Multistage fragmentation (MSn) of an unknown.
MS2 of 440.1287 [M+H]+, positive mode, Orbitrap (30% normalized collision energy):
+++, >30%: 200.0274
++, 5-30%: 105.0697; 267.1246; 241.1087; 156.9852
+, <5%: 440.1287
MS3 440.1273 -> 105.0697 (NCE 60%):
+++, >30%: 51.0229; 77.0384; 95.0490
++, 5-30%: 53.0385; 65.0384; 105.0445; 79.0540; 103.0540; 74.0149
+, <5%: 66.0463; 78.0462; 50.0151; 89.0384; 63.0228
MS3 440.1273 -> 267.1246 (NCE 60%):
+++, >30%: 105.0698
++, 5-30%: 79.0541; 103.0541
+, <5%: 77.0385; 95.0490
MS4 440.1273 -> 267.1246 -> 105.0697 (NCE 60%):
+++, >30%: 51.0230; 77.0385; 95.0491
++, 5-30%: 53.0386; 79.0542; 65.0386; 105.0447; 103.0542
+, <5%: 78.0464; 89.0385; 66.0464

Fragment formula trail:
C22H20ClFN5O2+ -(C14H11ClFN5O2)-> C8H9+
C22H20ClFN5O2+ -(C7H5ClFNO)-> C15H15N4O+ -(C7H6N4O)-> C8H9+
Molecular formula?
C22H19ClFN5O2
Structure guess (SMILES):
Cc1cccc(Cn2cnc3c(cnn3CCNC(=O)c3c(F)cccc3Cl)c2=O)c1
